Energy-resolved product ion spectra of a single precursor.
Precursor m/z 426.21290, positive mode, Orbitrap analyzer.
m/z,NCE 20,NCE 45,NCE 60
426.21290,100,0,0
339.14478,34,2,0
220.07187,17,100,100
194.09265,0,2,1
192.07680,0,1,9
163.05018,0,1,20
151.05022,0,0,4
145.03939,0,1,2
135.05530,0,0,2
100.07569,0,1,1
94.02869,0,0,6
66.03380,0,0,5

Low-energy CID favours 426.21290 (C22H28N5O4+), whereas high-energy CID favours 220.07187 (C10H10N3O3+).
1. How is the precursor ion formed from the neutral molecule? [M+H]+
2. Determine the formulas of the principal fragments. 339.14478 C18H19N4O3+, 220.07187 C10H10N3O3+, 163.05018 C8H7N2O2+
3. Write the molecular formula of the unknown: C22H27N5O4
4. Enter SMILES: N1(CCc2ccc(NC(=O)c3cc4c(=O)n(C)c(=O)n(C)c4n3C)cc2)CCOCC1
